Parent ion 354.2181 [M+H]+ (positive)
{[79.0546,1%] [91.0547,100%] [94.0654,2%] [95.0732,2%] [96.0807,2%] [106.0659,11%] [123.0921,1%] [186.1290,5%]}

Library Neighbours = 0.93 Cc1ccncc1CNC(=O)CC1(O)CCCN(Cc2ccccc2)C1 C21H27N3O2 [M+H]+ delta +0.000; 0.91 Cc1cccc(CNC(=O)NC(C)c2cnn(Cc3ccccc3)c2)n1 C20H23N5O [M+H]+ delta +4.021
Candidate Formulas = C21H27N3O2 (+1.4 ppm), C14H24FN9O (+5.8 ppm), C9H24F5N9 (+9.5 ppm); 32 CHNOPSFCl formulas within 10 ppm
Formula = C21H27N3O2
Fragments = 186.1290 C13H16N+, 106.0659 C7H8N+, 91.0547 C7H7+
Smiles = Cc1cccnc1CNC(=O)CC1(O)CCCN(Cc2ccccc2)C1
Name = 2-(1-benzyl-3-hydroxypiperidin-3-yl)-N-[(3-methylpyridin-2-yl)methyl]acetamide
Instrument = Bruker timsTOF Pro 2
Collision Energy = 60 eV
Ccs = 189.6
